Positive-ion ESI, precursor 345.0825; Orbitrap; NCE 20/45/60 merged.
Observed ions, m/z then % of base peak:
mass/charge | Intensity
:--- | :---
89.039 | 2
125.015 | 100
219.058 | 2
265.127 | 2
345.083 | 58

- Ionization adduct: [M+H]+
- Precursor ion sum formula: C18H18ClN2OS+
- What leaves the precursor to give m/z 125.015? C11H12N2OS
- Diagnostic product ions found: 125.015 = chlorobenzyl
- What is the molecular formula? C18H17ClN2OS
- How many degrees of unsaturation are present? 11
- What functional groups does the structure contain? benzene ring; thiophene; pyrimidine; aryl chloride
- Putative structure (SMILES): CC1CCc2c(sc3ncn(Cc4ccc(Cl)cc4)c(=O)c23)C1
